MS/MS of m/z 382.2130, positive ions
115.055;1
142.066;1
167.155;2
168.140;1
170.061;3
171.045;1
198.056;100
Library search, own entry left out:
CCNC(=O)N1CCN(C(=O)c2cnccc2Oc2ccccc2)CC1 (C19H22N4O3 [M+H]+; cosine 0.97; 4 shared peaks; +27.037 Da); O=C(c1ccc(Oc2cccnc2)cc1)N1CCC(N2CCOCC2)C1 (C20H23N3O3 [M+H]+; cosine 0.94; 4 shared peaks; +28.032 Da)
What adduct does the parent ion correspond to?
[M+H]+
Molecular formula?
C22H27N3O3
Top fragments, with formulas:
198.056 C12H8NO2+, 170.061 C11H8NO+
Predicted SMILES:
CNC(=O)CC1(CNC(=O)c2ccccc2Oc2cccnc2)CCCCC1
Instrument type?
Bruker timsTOF Pro 2
Collision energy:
40 eV
CCS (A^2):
192.9
